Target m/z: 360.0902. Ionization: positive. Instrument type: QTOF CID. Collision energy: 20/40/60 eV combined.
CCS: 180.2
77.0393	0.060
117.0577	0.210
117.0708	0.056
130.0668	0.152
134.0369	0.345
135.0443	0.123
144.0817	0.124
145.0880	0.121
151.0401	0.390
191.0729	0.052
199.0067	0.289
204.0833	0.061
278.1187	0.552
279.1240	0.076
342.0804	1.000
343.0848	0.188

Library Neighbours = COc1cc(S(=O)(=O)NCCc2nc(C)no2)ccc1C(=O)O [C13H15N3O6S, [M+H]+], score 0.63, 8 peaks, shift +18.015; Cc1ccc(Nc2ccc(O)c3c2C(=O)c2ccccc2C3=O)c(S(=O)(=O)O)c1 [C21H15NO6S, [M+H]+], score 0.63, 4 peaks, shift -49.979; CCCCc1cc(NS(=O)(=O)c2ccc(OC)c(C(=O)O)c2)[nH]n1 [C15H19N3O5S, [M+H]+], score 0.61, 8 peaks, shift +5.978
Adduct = [M+H]+
Formula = C18H17NO5S
Precursor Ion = C18H18NO5S+
Diagnostic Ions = 135.0443 = methylenedioxybenzyl or methoxybenzoyl, 77.0393 = phenyl
Smiles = COc1cc(S(=O)(=O)N2CC3(CC3)c3ccccc32)ccc1C(=O)O
